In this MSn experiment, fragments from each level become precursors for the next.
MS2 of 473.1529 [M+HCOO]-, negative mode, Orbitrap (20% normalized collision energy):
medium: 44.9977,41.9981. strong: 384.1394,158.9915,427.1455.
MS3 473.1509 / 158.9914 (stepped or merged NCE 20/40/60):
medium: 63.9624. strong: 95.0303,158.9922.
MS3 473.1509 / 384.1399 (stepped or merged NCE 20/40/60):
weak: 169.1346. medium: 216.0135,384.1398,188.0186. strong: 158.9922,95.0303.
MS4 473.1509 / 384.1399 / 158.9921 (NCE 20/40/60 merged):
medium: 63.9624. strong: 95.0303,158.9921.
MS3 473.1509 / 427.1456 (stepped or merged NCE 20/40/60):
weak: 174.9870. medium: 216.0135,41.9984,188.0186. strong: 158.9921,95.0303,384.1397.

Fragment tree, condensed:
C19H26FN4O7S-, minus C2H3NO3 gives C17H23FN3O4S-, minus C11H19N3O2 gives C6H4FO2S-
C19H26FN4O7S-, minus CH2O2 gives C18H24FN4O5S-
Q: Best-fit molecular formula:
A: C18H25FN4O5S
Q: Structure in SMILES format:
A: NC(=O)N1CCCC(CNC(=O)C2CC(O)CN2S(=O)(=O)c2ccc(F)cc2)C1
